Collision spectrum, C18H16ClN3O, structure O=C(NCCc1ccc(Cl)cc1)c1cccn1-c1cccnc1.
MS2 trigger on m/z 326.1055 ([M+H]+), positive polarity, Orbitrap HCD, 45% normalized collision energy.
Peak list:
strong, 30-100%	171.0553
medium, 5-30%	139.0307 145.0758
weak, 0-5%	103.0539 326.1068
